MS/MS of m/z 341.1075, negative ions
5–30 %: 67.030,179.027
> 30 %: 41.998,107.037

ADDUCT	[M-H]-
NEUTRAL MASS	342.1150
CANDIDATE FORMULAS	C17H18N4O2S (-0.8 ppm), C15H12F2N8 (-1.5 ppm), C10H21ClFN6O2P (+3.4 ppm), C11H24Cl2N6S (-3.6 ppm); 38 CHNOPSFCl formulas within 5 ppm
FORMULA	C17H18N4O2S
FRAGMENTS	67.030 C3H3N2-, 41.998 CNO-
DIAGNOSTIC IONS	41.998 = cyanate
SMILES	COc1ccccc1NC(=O)NCC(c1cccs1)n1cccn1
INSTRUMENT	Orbitrap ID-X
COLLISION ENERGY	NCE 60
